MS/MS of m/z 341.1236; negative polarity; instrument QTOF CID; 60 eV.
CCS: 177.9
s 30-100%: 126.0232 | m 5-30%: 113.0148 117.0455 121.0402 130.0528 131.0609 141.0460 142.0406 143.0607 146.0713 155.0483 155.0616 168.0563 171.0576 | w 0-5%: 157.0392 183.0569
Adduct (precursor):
[M-H]-
Candidate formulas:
C15H17F3N4O2 (+1.5 ppm), C9H19F5N4O4 (-5.2 ppm), C10H15F5N8 (-9.1 ppm), C15H22F4O2S (+9.4 ppm); 68 CHNOPSFCl formulas within 10 ppm
Top-ranked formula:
C15H17F3N4O2
Product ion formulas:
171.0576 C7H8FN2O2-, 146.0713 C8H8N3-, 130.0528 C8H6N2-, 121.0402 C6H5N2O-, 117.0455 C7H5N2-
The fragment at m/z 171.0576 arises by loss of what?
C8H8F2N2
Please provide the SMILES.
O=C(NCc1nc2ccccc2[nH]1)C1COCCN1CC(F)(F)F
Compound:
N-[(1H-1,3-benzodiazol-2-yl)methyl]-4-(2,2,2-trifluoroethyl)morpholine-3-carboxamide
